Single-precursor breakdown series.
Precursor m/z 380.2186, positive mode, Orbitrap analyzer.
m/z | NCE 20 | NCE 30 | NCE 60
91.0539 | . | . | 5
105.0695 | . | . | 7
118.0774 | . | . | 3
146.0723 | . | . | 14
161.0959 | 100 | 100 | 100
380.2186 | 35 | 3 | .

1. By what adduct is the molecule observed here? [M+H]+
2. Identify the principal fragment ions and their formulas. 161.0959 C11H13O+
3. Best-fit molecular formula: C20H25N7O
4. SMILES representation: Cn1nnc2c(N3CCN(C(=O)c4ccc(C(C)(C)C)cc4)CC3)ncnc21
